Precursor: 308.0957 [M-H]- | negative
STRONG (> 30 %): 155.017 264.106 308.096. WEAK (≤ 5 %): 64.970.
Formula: C15H19NO4S
Neutral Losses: CO2 (carbon dioxide) to 264.106
Smiles: CC1=CC(C)CN(S(=O)(=O)c2ccc(C(=O)O)c(C)c2)C1
Instrument: Orbitrap ID-X
Collision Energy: NCE 20
